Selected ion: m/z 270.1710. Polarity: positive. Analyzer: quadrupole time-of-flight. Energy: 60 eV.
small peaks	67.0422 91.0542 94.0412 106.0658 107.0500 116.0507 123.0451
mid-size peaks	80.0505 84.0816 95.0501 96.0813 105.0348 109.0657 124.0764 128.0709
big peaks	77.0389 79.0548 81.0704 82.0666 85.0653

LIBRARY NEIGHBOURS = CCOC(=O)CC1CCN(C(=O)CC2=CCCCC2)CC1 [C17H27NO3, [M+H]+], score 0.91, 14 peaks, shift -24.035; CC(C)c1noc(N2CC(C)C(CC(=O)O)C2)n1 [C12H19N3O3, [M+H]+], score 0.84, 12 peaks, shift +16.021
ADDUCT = [M+H]+
FORMULA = C14H23NO4
FRAGMENTS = 105.0348 C7H5O+; 95.0501 C6H7O+; 85.0653 C5H9O+; 82.0666 C5H8N+; 81.0704 C6H9+; 80.0505 C5H6N+; 79.0548 C6H7+; 77.0389 C6H5+
DIAGNOSTIC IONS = 84.0816 = tetrahydropyridinium (piperidine type)
SMILES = C(C(=O)O)C1CCN(C(=O)CC2(OC)CCC2)CC1
NAME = 2-{1-[2-(1-methoxycyclobutyl)acetyl]piperidin-4-yl}acetic acid
